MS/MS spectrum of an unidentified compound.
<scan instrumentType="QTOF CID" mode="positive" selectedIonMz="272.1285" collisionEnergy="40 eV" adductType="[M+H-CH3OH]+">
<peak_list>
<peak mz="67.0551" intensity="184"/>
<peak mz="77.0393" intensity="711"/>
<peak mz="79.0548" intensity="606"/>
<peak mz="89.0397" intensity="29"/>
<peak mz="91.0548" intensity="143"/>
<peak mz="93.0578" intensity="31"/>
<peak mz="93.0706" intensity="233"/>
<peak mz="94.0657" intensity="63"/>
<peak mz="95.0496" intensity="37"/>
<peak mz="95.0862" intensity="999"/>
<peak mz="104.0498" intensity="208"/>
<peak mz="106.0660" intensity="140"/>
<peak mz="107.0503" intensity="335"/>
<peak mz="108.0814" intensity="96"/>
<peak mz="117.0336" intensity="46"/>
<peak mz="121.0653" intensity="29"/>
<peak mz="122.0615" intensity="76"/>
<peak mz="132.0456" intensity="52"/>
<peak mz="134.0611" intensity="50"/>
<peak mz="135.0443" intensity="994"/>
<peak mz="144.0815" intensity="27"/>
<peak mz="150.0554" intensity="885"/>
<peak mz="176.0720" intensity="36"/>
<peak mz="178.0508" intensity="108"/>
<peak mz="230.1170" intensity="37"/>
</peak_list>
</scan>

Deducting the [M+H-CH3OH]+ adduct from the precursor gives 272.1285 + 31.0189 = 303.1474 Da.
10 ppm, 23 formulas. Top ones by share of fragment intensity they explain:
C10H21N7O2S -1.0 ppm, 100%
C17H21NO4 +1.3 ppm, 100%
C12H22ClN5O2 +4.1 ppm, 98%
C11H22N5O3P +4.7 ppm, 100%
C10H18FN7O3 +6.3 ppm, 100%
Parsimony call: C17H21NO4 (+1.3 ppm, RDBE 8) beats C10H21N7O2S, which covers the fragments equally but needs more heteroatom kinds.
Interpreting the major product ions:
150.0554 C8H8NO2+, loss of C8H10O
135.0443 C8H7O2+, loss of C8H11NO
107.0503 C7H7O+, loss of C9H11NO2
104.0498 C7H6N+, loss of C9H12O3
95.0862 C7H11+, loss of C9H7NO3
93.0706 C7H9+, loss of C9H9NO3
79.0548 C6H7+, loss of C10H11NO3
77.0393 C6H5+, loss of C10H13NO3; phenyl
67.0551 C5H7+, loss of C11H11NO3
Best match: C(=O)(O)c1cc(COC)cc(NC(=O)CC2=CCCCC2)c1 [C17H21NO4]
